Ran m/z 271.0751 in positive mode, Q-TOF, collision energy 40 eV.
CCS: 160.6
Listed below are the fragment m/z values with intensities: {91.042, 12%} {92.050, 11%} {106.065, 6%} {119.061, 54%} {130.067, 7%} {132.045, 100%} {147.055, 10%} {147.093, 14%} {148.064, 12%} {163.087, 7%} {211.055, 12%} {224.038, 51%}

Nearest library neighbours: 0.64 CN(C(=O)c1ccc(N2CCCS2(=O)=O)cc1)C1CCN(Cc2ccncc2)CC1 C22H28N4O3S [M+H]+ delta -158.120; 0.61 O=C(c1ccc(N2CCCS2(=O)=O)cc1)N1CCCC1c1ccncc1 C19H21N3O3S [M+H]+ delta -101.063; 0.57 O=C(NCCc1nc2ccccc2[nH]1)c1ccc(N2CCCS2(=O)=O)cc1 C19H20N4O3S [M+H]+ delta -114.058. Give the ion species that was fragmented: [M+H]+. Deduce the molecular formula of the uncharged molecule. C11H14N2O4S. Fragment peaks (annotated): 224.038 C10H10NO3S+, 211.055 C9H11N2O2S+, 148.064 C8H8N2O+, 147.093 C9H11N2+, 132.045 C8H6NO+, 119.061 C7H7N2+, 92.050 C6H6N+, 91.042 C6H5N+. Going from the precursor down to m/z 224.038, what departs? CH5NO. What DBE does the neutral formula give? 6. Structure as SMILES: CONC(=O)c1ccc(N2CCCS2(=O)=O)cc1.
